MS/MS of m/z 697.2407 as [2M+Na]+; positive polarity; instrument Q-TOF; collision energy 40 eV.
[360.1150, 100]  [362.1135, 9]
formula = C19H19N3OS
fragments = 360.1150 C19H19N3NaOS+
